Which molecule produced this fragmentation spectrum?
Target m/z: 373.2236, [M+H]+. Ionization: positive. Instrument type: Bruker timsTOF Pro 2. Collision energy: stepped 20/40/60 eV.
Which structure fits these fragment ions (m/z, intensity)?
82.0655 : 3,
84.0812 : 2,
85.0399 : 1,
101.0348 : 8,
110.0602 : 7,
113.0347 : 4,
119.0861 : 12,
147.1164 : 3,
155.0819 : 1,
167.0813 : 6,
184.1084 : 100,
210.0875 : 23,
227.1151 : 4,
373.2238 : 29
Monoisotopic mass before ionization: 372.2161. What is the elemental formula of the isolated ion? C20H29N4O3+. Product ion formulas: 227.1151 C9H15N4O3+, 210.0875 C9H12N3O3+, 184.1084 C8H14N3O2+, 167.0813 C8H11N2O2+, 119.0861 C9H11+, 113.0347 C4H5N2O2+, 110.0602 C6H8NO+, 101.0348 C3H5N2O2+. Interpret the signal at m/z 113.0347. C4H5N2O2+. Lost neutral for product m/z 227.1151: C11H14. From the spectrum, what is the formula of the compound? C20H28N4O3. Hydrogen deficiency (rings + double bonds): 9. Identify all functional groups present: imide; urea; benzene ring; pyrrolidine. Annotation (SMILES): Cc1cc(C)cc(CC(C)NC(=O)N2CCC(CN3C(=O)CNC3=O)C2)c1.
